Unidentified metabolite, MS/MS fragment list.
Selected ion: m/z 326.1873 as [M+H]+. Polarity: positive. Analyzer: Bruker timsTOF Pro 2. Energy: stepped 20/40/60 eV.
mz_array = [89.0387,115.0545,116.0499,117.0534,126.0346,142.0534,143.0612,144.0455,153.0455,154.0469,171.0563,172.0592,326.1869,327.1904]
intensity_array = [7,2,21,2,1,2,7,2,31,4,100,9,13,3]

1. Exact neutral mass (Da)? 325.1790
2. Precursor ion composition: C19H24N3O2+
3. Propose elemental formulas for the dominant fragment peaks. 171.0563 C10H7N2O+, 153.0455 C10H5N2+, 143.0612 C9H7N2+, 116.0499 C8H6N+, 89.0387 C7H5+
4. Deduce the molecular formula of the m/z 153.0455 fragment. C10H5N2+
5. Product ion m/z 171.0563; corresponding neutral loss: C9H17NO
6. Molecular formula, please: C19H23N3O2
7. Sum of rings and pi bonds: 10
8. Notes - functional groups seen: amide, benzene ring, pyrazole
9. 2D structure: O=C(c1ccccc1-c1cn[nH]c1)N1CCOCC(C2CCC2)C1
